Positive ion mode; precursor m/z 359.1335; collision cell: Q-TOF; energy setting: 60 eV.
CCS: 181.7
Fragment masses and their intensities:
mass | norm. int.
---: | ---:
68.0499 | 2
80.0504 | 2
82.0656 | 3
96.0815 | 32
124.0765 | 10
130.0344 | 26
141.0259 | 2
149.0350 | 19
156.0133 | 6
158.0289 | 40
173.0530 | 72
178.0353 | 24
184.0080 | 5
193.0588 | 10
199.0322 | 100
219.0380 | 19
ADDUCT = [M+H]+
FORMULA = C15H17F3N4O3
FRAGMENTS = 178.0353 C6H5F3N2O+; 158.0289 C6H4F2N2O+; 96.0815 C6H10N+
GROUPS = lactam; methoxy; urea; pyridine; trifluoromethyl
SMILES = c1nc(C(F)(F)F)cc(OC)c1NC(=O)NC1CC(=O)N(C2CC2)C1
